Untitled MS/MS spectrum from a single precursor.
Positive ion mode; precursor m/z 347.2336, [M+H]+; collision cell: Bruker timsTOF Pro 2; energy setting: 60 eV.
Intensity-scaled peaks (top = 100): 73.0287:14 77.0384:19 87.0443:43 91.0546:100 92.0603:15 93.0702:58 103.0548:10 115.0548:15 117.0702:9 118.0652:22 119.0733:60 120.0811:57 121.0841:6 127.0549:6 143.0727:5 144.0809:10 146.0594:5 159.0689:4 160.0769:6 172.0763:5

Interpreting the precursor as [M+H]+ gives M = 347.2336 - 1.0073, i.e. 346.2263 Da.
Against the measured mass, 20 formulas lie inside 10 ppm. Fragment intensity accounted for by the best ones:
C20H30N2O3 +2.0 ppm, 96%
C18H27FN6 -5.2 ppm, 81%
C13H27FN8O2 +6.4 ppm, 80%
C16H26N8O +9.7 ppm, 85%
Consensus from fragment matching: C20H30N2O3 (+2.0 ppm error, RDBE 7).
Formulas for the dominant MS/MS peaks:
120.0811 C8H10N+, loss of C12H21NO3
119.0733 C8H9N+, loss of C12H22NO3
118.0652 C8H8N+, loss of C12H23NO3
115.0548 C9H7+, loss of C11H24N2O3
93.0702 C7H9+, loss of C13H22N2O3
91.0546 C7H7+, loss of C13H24N2O3; benzyl/tropylium
87.0443 C4H7O2+, loss of C16H24N2O
77.0384 C6H5+, loss of C14H26N2O3; phenyl
73.0287 C3H5O2+, loss of C17H26N2O
Q: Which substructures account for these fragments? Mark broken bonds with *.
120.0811 *Cc1ccc(CN*)cc1
119.0733 *Cc1ccc(CN*)cc1
118.0652 *Cc1ccc(CN*)cc1
87.0443 *C1COCCO1
Assigned: N-({4-[(3,5-dimethylpiperidin-1-yl)methyl]phenyl}methyl)-1,4-dioxane-2-carboxamide / C20H30N2O3 / CC1CC(C)CN(Cc2ccc(CNC(=O)C3COCCO3)cc2)C1
